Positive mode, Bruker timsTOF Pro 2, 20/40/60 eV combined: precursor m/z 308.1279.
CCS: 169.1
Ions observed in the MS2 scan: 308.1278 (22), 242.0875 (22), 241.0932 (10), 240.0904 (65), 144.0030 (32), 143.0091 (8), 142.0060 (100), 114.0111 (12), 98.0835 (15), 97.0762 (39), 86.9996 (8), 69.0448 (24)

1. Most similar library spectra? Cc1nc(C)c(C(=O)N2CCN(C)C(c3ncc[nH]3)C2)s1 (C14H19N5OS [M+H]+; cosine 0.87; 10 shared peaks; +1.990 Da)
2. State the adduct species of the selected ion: [M+H]+
3. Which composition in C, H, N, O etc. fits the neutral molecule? C14H18ClN5O
4. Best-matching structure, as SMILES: CN1CCN(C(=O)c2cc(Cl)cn2C)CC1c1ncc[nH]1
